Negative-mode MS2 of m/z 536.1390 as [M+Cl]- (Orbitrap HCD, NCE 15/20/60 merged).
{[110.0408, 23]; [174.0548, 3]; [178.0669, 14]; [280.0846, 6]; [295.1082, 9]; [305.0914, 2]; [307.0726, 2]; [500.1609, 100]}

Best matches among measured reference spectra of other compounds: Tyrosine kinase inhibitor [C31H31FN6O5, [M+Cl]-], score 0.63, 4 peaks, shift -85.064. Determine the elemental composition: C28H24FN3O5. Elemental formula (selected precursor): C28H24ClFN3O5-. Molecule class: Organooxygen compounds / Ethers. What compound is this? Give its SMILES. N(C(=O)C1(C(=O)Nc2ccc(F)cc2)CC1)c1ccc(Oc2ccnc3cc(OC)c(OC)cc23)cc1. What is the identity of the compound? Cabozantinib.
